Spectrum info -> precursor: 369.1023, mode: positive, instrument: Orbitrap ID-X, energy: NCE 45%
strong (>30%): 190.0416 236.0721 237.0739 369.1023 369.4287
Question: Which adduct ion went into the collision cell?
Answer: [M+Na]+
Question: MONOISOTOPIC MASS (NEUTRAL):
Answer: 346.1129
Question: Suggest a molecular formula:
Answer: C18H16F2N2O3
Question: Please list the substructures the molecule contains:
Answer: amide, lactam, methoxy, benzene ring, aryl fluoride
Question: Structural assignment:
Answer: COc1ccc(NC(=O)c2c(F)cccc2F)cc1N1CCCC1=O
